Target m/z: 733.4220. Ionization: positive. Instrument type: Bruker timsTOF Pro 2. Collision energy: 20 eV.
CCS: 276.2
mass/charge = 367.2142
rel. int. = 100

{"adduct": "[2M+H]+", "neutral_mass": "366.2056", "formula": "C21H26N4O2", "precursor_ion": "C42H53N8O4+", "fragments": "367.2142 C21H27N4O2+"}
